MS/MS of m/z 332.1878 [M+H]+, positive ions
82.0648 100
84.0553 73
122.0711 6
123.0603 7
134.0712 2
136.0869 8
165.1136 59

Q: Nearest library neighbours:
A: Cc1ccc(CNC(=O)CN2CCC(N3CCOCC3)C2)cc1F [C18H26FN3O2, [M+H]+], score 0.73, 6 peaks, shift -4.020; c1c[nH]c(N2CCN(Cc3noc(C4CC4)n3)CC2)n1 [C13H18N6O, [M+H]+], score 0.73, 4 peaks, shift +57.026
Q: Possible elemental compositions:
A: C13H27F2NO6 (-0.4 ppm), C17H22FN5O (-1.0 ppm), C12H22F5N5 (+3.0 ppm); 13 CHNOPSFCl formulas within 5 ppm
Q: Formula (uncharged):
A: C17H22FN5O
Q: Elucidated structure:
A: Cc1nc(C2CCN(CC(=O)NCc3ccc(C)c(F)c3)C2)n[nH]1
Q: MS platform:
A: Orbitrap ID-X
Q: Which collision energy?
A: NCE 60
